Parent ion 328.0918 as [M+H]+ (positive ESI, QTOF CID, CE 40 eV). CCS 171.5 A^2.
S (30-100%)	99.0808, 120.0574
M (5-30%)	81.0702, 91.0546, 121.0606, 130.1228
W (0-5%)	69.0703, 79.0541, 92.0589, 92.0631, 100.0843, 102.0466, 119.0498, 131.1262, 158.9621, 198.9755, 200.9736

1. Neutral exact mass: 327.0834
2. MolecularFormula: C15H22BrNO2
3. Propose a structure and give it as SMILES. CN(CC1CCOCC1)C(CO)c1cccc(Br)c1
